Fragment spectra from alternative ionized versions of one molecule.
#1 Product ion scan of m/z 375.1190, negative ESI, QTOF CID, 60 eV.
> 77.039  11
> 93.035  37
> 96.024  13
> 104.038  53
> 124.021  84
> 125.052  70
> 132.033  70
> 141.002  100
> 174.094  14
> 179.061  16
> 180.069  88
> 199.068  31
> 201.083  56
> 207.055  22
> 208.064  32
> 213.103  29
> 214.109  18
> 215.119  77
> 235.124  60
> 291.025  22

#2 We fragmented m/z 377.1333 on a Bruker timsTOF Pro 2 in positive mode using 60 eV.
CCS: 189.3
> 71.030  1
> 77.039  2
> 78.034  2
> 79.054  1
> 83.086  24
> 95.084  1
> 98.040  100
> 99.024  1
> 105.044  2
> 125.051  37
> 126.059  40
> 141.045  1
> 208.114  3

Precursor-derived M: 376.1263 from 375.1190 as [M-H]-, 376.1260 from 377.1333 as [M+H]+.
1. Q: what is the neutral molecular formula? C19H21FN2O3S
2. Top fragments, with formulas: from the [M-H]- precursor, 215.119 C13H15N2O-; 201.083 C12H10FN2-; 141.002 C6H5O2S-; 132.033 C7H4N2O-; 125.052 C6H6FN2-
3. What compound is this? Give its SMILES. O=C(Nc1cc(NS(=O)(=O)c2ccccc2)ccc1F)C1CCCCC1
